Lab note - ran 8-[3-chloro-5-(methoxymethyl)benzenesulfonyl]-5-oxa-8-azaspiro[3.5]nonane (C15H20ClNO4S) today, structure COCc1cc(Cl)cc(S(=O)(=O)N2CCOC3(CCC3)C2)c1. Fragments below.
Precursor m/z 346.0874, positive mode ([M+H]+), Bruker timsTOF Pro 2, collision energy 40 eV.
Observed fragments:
82.066 (37) = C5H8N+
91.055 (34) = C7H7+
96.081 (100) = C6H10N+
98.060 (27) = C5H8NO+
123.000 (29) = C7H4Cl+
125.016 (43) = C7H6Cl+
127.099 (20) = C7H13NO+
155.026 (37) = C8H8ClO+
CCS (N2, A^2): 175.5
